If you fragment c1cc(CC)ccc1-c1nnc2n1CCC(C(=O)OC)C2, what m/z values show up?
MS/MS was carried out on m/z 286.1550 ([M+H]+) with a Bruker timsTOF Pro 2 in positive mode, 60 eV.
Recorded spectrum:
5–30 %: 78.0346; 116.0501; 131.0608; 210.1032. > 30 %: 117.0577; 132.0814; 211.1108; 226.1347.
Ion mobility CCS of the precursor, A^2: 169.7
